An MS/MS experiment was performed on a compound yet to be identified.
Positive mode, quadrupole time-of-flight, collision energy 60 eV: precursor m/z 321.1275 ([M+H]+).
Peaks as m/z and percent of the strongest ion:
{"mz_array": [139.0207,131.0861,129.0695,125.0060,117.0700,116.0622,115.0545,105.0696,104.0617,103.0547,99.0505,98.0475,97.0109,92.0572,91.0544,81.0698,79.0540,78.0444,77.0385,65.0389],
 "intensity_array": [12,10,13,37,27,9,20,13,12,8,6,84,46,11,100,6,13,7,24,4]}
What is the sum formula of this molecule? C16H20N2O3S
Suggested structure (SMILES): C(c1nc(C)no1)S(=O)(=O)c1ccc(C2CCCCC2)cc1
